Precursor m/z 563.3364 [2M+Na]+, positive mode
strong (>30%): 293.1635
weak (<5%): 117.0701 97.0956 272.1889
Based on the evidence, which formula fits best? C17H22N2O. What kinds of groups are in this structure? urea, benzene ring, alkyne, long alkyl chain. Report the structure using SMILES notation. O=C(NCC#Cc1ccccc1)N1CCCCCCC1. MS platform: Bruker timsTOF Pro 2. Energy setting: 60 eV. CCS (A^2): 239.4.
